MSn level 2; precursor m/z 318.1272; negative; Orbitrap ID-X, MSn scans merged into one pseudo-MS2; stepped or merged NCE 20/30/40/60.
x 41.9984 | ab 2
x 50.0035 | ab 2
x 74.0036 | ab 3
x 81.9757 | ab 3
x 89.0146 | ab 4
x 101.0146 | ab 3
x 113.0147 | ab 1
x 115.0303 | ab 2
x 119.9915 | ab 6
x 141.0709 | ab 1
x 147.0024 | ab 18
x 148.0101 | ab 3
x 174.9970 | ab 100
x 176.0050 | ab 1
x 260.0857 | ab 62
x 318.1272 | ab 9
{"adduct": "[M-H]-", "neutral_mass": "319.1354", "candidate_formulas": "C15H23ClFNO3 (-1.8 ppm), C16H21N3O2S (-3.0 ppm), C14H15F2N7 (-3.8 ppm), C8H23ClFN7OS (-3.9 ppm), C16H18F5N (-4.6 ppm); 21 CHNOPSFCl formulas within 5 ppm", "formula": "C16H21N3O2S", "precursor_ion": "C16H20N3O2S-", "fragments": "260.0857 C13H14N3OS-, 174.9970 C8H3N2OS-, 148.0101 C7H4N2S-, 147.0024 C7H3N2S-, 119.9915 C6H2NS-", "groups": "nitrile, urea, piperidine, thiophene", "smiles": "CC1(C)Cc2c(sc(NC(=O)N3CCCCC3)c2C#N)CO1"}
